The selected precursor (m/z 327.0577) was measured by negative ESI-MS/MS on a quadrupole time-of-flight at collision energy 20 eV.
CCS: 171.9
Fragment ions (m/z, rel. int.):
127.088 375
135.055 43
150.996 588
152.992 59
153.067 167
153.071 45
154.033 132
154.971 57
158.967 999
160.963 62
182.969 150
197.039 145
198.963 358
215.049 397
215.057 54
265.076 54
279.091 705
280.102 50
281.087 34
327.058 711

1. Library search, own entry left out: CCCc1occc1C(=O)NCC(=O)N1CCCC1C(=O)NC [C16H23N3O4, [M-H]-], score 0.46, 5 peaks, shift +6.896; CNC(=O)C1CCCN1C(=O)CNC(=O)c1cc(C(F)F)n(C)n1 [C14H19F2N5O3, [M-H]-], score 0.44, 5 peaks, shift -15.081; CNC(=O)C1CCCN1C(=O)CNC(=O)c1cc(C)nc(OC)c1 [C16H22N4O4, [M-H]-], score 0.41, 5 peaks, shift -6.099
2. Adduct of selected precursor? [M-H]-
3. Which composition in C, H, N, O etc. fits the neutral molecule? C14H17ClN2O3S
4. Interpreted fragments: 215.049 C8H11N2O3S-; 198.963 C8H4ClO2S-; 197.039 C8H9N2O2S-; 182.969 C8H4ClOS-; 158.967 C6H4ClOS-; 154.033 C7H8NOS-; 153.067 C7H9N2O2-; 127.088 C6H11N2O-
5. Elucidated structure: NC(=O)C1CCCN(C(=O)CS(=O)c2cccc(Cl)c2)C1
